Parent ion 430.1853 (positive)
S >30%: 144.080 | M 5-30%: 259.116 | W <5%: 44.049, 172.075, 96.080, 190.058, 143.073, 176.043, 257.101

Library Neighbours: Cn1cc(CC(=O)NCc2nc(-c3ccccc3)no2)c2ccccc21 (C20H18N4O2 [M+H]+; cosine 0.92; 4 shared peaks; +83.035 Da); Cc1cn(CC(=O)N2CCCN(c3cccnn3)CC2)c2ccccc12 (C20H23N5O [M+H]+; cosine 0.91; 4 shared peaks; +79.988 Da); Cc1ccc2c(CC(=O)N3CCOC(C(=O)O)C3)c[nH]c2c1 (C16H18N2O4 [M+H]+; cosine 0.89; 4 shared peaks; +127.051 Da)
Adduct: [M+H]+
Neutral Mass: 429.1776
Candidate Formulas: C17H28N5O6P (+0.7 ppm), C22H22F3N5O (+0.9 ppm), C15H30F2N5O3PS (+1.2 ppm); 70 CHNOPSFCl formulas within 5 ppm
Formula: C22H22F3N5O
Fragments: 259.116 C11H14F3N4+; 144.080 C10H10N+
Rdbe: 13
Smiles: Cn1cc(CC(=O)N2CC3CN(c4nccc(C(F)(F)F)n4)CC3C2)c2ccccc21
Instrument: Orbitrap ID-X
Collision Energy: NCE 60
